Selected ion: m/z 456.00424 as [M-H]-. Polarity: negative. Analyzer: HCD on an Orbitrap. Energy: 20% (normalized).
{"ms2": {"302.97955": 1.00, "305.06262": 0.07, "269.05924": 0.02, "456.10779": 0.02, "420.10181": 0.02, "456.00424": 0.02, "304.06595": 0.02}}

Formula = C17H20BrN3O3S2
Smiles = CC(NC(=O)N1CCN(S(=O)(=O)c2cccc(Br)c2)CC1)c1cccs1
